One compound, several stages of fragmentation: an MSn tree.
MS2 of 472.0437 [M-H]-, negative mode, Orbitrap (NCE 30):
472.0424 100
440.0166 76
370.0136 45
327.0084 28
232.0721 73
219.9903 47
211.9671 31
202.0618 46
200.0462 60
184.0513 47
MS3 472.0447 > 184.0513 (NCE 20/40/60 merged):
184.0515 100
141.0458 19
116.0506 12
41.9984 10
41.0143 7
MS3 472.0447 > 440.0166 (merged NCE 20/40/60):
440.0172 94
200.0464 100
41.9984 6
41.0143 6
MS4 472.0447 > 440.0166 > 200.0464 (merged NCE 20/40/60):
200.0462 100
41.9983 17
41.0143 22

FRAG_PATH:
C20H15Cl2F3N3O3- -(C10H9Cl2F3O2)-> C10H6N3O-
C20H15Cl2F3N3O3- -(CH4O)-> C19H11Cl2F3N3O2- -(C9H5Cl2F3)-> C10H6N3O2-
1. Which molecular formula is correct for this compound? C20H16Cl2F3N3O3
2. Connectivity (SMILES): FC(F)(F)C1(c2cc(Cl)cc(Cl)c2)CC(c2ccc(C(=O)NC=NOC)c(C)c2)=NO1
3. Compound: Fluxametamide
